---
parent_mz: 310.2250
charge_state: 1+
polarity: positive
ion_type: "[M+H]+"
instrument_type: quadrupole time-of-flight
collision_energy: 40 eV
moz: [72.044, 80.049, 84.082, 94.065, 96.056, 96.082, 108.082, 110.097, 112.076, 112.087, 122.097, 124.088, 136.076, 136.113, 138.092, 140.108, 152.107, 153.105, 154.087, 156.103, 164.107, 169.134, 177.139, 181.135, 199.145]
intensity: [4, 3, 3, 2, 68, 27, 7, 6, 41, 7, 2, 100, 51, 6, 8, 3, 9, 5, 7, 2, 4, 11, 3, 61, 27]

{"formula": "C15H27N5O2", "groups": "amide, alcohol, tertiary amine, piperidine", "smiles": "CCn1nnc(C)c1CN1CCCC(O)(CC(=O)N(C)C)C1"}
